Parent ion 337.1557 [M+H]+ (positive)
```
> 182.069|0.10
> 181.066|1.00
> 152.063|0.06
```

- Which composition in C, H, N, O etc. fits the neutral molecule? C20H20N2O3
- What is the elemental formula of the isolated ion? C20H21N2O3+
- Hydrogen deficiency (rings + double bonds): 12
- Which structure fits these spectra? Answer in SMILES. CN1CCCC(NC(=O)C2c3ccccc3Oc3ccccc32)C1=O
- Name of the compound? N-(1-methyl-2-oxopiperidin-3-yl)-9H-xanthene-9-carboxamide
- MS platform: Bruker timsTOF Pro 2
- Collision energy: 60 eV
